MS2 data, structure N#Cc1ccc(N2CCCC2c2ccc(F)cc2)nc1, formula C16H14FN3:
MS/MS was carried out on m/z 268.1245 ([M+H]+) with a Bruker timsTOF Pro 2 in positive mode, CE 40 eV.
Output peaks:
109.0455	100	C7H6F+
149.0768	27	C10H10F+
132.0561	24	C7H6N3+
134.0532	16	C9H7F+
129.0706	13	C10H9+
172.0877	12	C10H10N3+
147.0610	10	C10H8F+
103.0298	9	C6H3N2+
CCS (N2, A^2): 163.1
